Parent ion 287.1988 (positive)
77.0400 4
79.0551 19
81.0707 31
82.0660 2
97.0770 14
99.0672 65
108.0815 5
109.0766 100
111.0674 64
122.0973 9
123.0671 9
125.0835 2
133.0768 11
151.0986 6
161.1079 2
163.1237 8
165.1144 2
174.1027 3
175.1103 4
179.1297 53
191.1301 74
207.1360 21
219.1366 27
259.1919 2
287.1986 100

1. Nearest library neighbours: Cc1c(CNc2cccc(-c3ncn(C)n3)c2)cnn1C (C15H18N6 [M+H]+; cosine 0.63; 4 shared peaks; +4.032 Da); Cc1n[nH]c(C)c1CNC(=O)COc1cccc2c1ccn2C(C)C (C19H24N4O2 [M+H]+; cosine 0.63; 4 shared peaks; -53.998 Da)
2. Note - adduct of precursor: [M+H]+
3. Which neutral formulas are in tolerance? C17H25F3 (+2.4 ppm), C15H22N6 (+3.2 ppm), C19H26O2 (-6.1 ppm); 9 CHNOPSFCl formulas within 10 ppm
4. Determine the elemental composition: C15H22N6
5. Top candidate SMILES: Cc1cc(C)n(Cc2nnc(N3CC4CCC3C4)n2C)n1
6. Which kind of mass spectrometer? Bruker timsTOF Pro 2
7. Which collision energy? 40 eV
8. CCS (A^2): 170.1
